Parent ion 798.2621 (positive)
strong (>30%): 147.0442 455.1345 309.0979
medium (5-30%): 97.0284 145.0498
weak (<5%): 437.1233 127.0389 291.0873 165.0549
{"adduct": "[M+NH4]+", "neutral_mass": "780.2265", "formula": "C39H40O17", "fragments": "455.1345 C24H23O9+; 309.0979 C15H17O7+; 147.0442 C9H7O2+; 145.0498 C6H9O4+; 97.0284 C5H5O2+", "class": "Phenylpropanoids and polyketides > Cinnamic acids and derivatives > Hydroxycinnamic acids and derivatives", "groups": "ester, phenol, alcohol, glycoside, benzene ring", "name": "Myricadenin A", "smiles": "O=C(C=Cc1ccc(O)cc1)OCC1OC(OC2(CO)OC(CO)C(OC(=O)C=Cc3ccc(O)cc3)C2O)C(OC(=O)C=Cc2ccc(O)cc2)C(O)C1O", "instrument": "Orbitrap ID-X", "collision_energy": "NCE 20%"}
